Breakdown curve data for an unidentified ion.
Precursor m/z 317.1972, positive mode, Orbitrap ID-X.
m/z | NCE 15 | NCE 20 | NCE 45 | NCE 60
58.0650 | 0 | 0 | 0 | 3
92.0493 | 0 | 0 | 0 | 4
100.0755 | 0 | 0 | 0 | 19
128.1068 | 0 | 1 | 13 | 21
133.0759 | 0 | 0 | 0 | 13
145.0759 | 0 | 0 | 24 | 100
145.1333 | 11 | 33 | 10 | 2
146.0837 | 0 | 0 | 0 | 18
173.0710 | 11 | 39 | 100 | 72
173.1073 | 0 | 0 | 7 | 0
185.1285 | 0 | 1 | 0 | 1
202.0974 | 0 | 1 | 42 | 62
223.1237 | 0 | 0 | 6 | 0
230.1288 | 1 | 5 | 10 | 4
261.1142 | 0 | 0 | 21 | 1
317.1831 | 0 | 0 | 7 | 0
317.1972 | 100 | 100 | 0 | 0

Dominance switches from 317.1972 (C17H25N4O2+) to 145.0759 (C9H9N2+) across the collision energy range.
Question: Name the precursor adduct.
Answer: [M+H]+
Question: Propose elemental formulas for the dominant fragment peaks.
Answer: 202.0974 C11H12N3O+, 173.0710 C10H9N2O+, 146.0837 C9H10N2+, 145.1333 C7H17N2O+, 145.0759 C9H9N2+, 133.0759 C8H9N2+, 128.1068 C7H14NO+, 100.0755 C5H10NO+
Question: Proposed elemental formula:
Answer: C17H24N4O2
Question: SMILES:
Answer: Cc1nc2ccccc2n1CC(=O)NCCCN1CCOCC1
